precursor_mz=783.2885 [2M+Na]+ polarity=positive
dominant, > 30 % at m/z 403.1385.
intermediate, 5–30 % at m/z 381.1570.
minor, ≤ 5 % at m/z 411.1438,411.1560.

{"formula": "C20H20N4O4", "rdbe": "13", "instrument": "Bruker timsTOF Pro 2", "collision_energy": "20 eV", "ccs": "252.3"}
